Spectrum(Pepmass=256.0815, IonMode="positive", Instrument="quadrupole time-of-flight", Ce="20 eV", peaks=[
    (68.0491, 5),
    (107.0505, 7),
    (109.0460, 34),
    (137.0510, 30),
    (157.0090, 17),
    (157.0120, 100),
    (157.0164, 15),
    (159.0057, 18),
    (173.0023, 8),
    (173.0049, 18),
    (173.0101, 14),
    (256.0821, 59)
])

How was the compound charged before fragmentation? [M+H-H2O]+. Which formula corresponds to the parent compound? C12H16FNO3S. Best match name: N-cyclopropyl-4-fluoro-N-(2-hydroxyethyl)-3-methylbenzene-1-sulfonamide. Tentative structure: Cc1cc(S(=O)(=O)N(CCO)C2CC2)ccc1F.
